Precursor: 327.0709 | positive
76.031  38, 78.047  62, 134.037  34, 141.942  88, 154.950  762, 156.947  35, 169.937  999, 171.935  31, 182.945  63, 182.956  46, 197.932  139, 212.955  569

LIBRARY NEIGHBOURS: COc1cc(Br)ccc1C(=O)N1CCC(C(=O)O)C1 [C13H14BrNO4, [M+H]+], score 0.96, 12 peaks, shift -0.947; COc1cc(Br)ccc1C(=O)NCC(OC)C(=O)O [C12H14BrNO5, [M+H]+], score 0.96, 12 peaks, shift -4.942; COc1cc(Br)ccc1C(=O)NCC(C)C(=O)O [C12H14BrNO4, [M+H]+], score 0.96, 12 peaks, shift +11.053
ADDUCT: [M+H]+
FORMULA: C14H19BrN2O2
SMILES: c1cc(Br)cc(OC)c1C(=O)N1CCC(NC)CC1
INSTRUMENT: Bruker timsTOF Pro 2
COLLISION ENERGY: 60 eV
CCS: 166.5
